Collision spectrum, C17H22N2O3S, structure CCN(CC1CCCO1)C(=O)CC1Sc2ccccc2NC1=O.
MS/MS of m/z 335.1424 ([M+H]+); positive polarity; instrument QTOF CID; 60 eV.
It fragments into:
|| m/z || I || annotation ||
|| 109.011 || 6 || C6H5S+ ||
|| 116.050 || 2 || C8H6N+ ||
|| 130.123 || 2 || C7H16NO+ ||
|| 136.022 || 100 || C7H6NS+ ||
|| 150.038 || 6 || C8H8NS+ ||
|| 160.022 || 9 || C9H6NS+ ||
|| 164.017 || 38 || C8H6NOS+ ||
|| 188.017 || 5 || C10H6NOS+ ||
